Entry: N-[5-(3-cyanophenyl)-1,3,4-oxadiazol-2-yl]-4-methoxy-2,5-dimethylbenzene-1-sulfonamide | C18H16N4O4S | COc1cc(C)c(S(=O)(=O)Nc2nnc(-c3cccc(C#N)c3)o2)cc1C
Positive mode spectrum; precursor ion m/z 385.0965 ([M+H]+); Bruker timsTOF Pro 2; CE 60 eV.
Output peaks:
m/z (Th) | 91.055 | 135.081 | 103.054 | 105.070 | 77.039 | 79.055 | 120.057 | 151.076 | 119.050 | 123.081
Int. | 999 | 650 | 610 | 593 | 519 | 504 | 375 | 114 | 105 | 88
assignment | C7H7+ | C9H11O+ | C8H7+ | C8H9+ | C6H5+ | C6H7+ | - | - | C8H7O+ | C8H11O+
